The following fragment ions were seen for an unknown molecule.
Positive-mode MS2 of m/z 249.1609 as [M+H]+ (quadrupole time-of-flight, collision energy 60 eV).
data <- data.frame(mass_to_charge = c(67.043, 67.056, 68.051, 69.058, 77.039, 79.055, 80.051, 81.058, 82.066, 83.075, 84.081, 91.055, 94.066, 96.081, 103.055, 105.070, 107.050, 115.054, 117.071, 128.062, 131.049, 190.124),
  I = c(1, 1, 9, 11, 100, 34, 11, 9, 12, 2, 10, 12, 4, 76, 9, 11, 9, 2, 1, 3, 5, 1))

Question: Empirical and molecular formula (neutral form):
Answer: C14H20N2O2
Question: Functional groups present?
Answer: amide, tertiary amine, benzene ring, pyrrolidine
Question: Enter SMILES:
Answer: O=C(CN1CCCC1COc1ccccc1)NC
